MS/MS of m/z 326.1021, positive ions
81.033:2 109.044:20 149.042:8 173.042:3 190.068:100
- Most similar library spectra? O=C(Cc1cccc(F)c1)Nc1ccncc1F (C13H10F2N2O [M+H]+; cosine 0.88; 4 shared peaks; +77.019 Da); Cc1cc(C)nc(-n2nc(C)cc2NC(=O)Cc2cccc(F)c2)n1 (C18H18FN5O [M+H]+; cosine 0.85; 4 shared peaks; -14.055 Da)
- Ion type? [M+H-H2O]+
- What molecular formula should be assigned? C19H18FNO2S
- Fragment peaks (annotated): 190.068 C11H12NS+, 173.042 C11H9S+, 149.042 C9H9S+, 109.044 C7H6F+
- Notable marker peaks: 109.044 = fluorobenzyl
- Molecular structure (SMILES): CC(O)(CNC(=O)Cc1ccc(F)cc1)c1cc2ccccc2s1
- Instrument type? Orbitrap ID-X
- Which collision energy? 30% (normalized)
